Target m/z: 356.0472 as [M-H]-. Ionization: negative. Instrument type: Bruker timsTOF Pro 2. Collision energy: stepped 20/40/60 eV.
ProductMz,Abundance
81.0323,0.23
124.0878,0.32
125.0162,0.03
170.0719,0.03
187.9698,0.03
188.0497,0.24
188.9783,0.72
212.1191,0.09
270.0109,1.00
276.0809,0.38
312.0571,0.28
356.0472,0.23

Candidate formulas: C14H16ClN3O4S (-1.5 ppm), C11H19NO8S2 (-2.1 ppm), C15H12ClN7S (-5.2 ppm); 127 CHNOPSFCl formulas within 10 ppm. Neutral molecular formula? C14H16ClN3O4S. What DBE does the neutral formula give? 8. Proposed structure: c1cc(NS(=O)(=O)c2cc(Cl)c(C)c(C(=O)O)c2)nn1C(C)C.
